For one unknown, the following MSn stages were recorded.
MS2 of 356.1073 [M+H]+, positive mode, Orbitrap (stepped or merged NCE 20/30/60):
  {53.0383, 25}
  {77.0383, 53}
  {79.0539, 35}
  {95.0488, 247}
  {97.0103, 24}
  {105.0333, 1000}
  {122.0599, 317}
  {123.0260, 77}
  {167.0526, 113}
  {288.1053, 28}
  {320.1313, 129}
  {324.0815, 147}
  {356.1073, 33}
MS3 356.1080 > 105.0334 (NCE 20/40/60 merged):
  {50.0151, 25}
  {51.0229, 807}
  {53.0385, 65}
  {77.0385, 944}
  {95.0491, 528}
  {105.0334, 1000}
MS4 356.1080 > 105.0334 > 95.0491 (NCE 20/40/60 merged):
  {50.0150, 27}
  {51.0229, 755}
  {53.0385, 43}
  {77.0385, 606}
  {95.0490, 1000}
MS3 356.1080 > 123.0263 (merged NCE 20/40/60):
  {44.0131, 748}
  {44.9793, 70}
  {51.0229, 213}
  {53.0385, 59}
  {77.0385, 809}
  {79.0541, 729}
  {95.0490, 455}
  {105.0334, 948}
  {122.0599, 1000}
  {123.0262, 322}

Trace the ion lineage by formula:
C17H23ClNO3S+ -(C10H18ClNO2S)-> C7H5O+
C17H23ClNO3S+ -(C10H16ClNO3)-> C7H7S+
What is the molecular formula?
C17H22ClNO3S
What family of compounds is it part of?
Benzoic acids and derivatives
Proposed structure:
COC(=O)CCCCC1SCC(NC(=O)c2ccccc2)C1Cl
Name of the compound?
methyl 5-(4-benzamido-3-chlorothiolan-2-yl)pentanoate
